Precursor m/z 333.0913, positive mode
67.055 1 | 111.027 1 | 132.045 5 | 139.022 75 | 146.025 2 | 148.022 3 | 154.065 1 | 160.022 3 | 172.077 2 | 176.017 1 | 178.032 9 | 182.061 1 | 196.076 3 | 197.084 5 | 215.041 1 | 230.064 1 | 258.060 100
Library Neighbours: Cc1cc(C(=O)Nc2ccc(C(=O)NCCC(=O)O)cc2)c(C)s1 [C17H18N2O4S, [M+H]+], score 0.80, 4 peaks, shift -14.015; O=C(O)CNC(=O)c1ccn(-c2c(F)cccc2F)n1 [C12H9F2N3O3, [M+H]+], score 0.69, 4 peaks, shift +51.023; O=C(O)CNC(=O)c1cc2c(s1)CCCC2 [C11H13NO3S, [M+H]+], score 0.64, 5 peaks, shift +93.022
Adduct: [M+H]+
Candidate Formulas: C16H16N2O4S (+2.8 ppm), C20H8N6 (+9.0 ppm), C12H18FN4O2PS (-9.6 ppm); 88 CHNOPSFCl formulas within 10 ppm
Formula: C16H16N2O4S
Precursor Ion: C16H17N2O4S+
Fragments: 258.060 C14H12NO2S+, 139.022 C7H7OS+, 132.045 C8H6NO+
Neutral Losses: C2H5NO2 (glycine) to 258.060
Smiles: Cc1cc(C(=O)Nc2cccc(C(=O)NCC(=O)O)c2)sc1C
Instrument: Bruker timsTOF Pro 2
Collision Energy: stepped 20/40/60 eV
Ccs: 188.2
